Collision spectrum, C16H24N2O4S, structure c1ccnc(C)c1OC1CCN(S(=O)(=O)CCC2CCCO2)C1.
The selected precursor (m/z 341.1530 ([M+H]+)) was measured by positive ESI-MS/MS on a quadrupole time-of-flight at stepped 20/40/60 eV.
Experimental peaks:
High (above 30% of base peak): m/z 341.154 [C16H25N2O4S+], 110.061 [C6H8NO+]
Mid (5-30%): m/z 163.043 [C6H11O3S+], 81.070 [C6H9+]
Low (below 5%): m/z 97.066 [C6H9O+], 82.067, 79.055 [C6H7+]
